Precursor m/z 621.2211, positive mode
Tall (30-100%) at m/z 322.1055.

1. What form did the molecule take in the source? [2M+Na]+
2. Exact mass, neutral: 299.1158
3. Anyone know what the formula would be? C17H17NO4
4. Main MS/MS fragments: 322.1055 C17H17NNaO4+
5. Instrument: Bruker timsTOF Pro 2
6. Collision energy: 20/40/60 eV combined
7. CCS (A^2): 244.2
